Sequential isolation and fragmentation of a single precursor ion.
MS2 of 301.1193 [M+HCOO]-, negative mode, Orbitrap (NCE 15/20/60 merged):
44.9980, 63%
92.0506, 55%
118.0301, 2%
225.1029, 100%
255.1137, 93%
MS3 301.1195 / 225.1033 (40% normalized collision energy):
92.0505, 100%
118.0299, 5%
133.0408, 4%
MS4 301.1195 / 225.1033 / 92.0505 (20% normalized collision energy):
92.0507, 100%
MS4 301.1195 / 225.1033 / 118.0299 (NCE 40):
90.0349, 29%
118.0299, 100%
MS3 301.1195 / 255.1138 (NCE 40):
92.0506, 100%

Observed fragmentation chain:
C16H17N2O4-, minus C2H4O3 gives C14H13N2O-, minus C8H7NO gives C6H6N-
C16H17N2O4-, minus C2H4O3 gives C14H13N2O-, minus C7H9N gives C7H4NO-
C16H17N2O4-, minus CH2O2 gives C15H15N2O2-
Molecular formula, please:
C15H16N2O2
In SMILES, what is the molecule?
O=C(Cc1cccnc1)NC(CO)c1ccccc1
